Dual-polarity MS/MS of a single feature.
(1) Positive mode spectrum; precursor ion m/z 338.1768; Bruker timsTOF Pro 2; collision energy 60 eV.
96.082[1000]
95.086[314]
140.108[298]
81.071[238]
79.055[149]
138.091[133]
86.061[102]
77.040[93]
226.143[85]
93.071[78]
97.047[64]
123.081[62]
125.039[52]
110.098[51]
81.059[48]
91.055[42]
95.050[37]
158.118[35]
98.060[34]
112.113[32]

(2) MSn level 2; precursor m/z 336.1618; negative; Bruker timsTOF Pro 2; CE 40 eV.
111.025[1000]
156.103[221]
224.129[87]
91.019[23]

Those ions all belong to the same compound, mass 337.1695 from 338.1768 as [M+H]+, 337.1691 from 336.1618 as [M-H]-.
Q: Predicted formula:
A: C18H24FNO4
Q: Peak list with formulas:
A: from the [M-H]- precursor, 224.129 C12H18NO3-; 156.103 C8H14NO2-; 111.025 C6H4FO-
Q: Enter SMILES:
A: O=C(O)CCC1CCCN(C(=O)CCCOc2ccccc2F)C1
